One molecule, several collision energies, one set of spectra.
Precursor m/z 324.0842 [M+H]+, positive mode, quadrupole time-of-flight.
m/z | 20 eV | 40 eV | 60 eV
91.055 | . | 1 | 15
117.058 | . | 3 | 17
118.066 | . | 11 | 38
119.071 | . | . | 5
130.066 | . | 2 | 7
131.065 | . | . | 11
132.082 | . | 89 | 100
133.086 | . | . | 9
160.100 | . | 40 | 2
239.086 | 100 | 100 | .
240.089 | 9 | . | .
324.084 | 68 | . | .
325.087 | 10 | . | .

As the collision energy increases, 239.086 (C11H15N2O2S+) gives way to 132.082 (C9H10N+) as the dominant ion.
Q: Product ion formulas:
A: 239.086 C11H15N2O2S+; 160.100 C10H12N2+; 132.082 C9H10N+; 118.066 C8H8N+; 117.058 C8H7N+; 91.055 C7H7+
Q: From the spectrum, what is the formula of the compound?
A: C14H17N3O2S2
Q: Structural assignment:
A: c1cccc2c1CN(Cc1nccs1)CCN2S(C)(=O)=O
